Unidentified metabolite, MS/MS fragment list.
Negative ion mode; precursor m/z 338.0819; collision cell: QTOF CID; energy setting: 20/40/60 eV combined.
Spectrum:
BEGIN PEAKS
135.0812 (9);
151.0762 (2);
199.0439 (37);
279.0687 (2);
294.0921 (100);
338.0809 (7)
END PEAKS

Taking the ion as [M-H]-, the neutral mass is 338.0819 + 1.0073 = 339.0892 Da.
87 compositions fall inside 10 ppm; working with C14H17N3O5S (+0.8 ppm; RDBE 8).
Explaining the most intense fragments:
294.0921 C13H16N3O3S-, loss of carbon dioxide (CO2)
199.0439 C9H11O3S-, loss of C5H5N3O2
135.0812 C9H11O-, loss of C5H5N3O4S
Spectrum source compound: COCCc1ccc(S(=O)(=O)Nc2cnn(C)c2C(=O)O)cc1, C14H17N3O5S.
